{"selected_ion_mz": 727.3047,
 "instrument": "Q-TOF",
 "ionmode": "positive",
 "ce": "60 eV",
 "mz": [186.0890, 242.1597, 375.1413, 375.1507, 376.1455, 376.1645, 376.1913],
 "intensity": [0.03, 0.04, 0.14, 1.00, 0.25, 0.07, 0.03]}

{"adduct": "[2M+Na]+", "formula": "C21H21FN2O2", "groups": "amide; lactam; benzene ring; aryl fluoride", "smiles": "O=C1NCc2ccc(NC(=O)C3(c4cccc(F)c4)CCCCC3)cc21"}
